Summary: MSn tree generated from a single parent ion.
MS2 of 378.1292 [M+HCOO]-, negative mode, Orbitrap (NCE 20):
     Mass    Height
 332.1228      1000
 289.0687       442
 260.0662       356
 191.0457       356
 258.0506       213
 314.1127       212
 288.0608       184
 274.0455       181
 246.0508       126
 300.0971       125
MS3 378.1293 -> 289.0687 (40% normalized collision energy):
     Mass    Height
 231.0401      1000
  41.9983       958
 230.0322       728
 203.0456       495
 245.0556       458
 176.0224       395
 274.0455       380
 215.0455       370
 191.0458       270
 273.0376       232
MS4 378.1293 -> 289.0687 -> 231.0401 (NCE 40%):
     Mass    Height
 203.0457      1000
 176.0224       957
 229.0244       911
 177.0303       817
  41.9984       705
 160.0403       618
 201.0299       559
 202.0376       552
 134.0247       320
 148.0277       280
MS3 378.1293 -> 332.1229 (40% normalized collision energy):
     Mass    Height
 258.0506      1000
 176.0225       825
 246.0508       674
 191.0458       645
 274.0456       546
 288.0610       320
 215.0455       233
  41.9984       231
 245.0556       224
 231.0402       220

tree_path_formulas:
C17H20N3O7- -(C4H9O2)-> C13H11N3O5- -(C2H4NO)-> C11H7N2O4-
C17H20N3O7- -(CH2O2)-> C16H18N3O5-
Top-ranked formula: C16H19N3O5. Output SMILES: COC1=Cc2c(nc3n(c2=O)C(C)C(=O)NC3(O)C(C)C)OC=C1.
